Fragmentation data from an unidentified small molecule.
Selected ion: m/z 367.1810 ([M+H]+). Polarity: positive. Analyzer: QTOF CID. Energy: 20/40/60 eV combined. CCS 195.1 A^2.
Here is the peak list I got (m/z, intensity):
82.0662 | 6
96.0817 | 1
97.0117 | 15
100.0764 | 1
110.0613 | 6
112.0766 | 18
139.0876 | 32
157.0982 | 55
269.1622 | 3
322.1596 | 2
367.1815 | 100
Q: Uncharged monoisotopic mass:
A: 366.1726
Q: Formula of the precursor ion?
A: C17H27N4O3S+
Q: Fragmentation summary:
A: 157.0982 C7H13N2O2+; 139.0876 C7H11N2O+; 112.0766 C6H10NO+; 110.0613 C6H8NO+; 97.0117 C5H5S+
Q: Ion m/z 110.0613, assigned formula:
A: C6H8NO+
Q: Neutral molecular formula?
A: C17H26N4O3S
Q: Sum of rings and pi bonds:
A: 7
Q: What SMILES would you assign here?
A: NC(=O)C1(O)CCCN(CC(=O)N2CCN(Cc3cccs3)CC2)C1
